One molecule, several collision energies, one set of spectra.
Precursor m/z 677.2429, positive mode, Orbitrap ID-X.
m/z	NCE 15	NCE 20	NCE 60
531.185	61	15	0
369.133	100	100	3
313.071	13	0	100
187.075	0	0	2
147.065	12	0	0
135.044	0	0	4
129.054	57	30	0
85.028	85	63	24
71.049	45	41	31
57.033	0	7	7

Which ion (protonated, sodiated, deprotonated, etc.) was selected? [M+H]+. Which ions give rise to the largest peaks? 531.185 C27H31O11+; 369.133 C21H21O6+; 147.065 C6H11O4+; 129.054 C6H9O3+; 85.028 C4H5O2+; 71.049 C4H7O+. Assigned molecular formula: C33H40O15. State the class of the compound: Phenylpropanoids and polyketides > Flavonoids > Flavonoid glycosides. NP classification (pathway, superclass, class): Shikimates and Phenylpropanoids; Flavonoids; Flavonols. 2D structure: c1(-c2ccc(OC)cc2)oc2c(CC=C(C)C)c(OC3OC(CO)C(O)C(O)C3O)cc(O)c2c(=O)c1OC1OC(C)C(O)C(O)C1O. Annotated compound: Icariin. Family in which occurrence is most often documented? Berberidaceae.
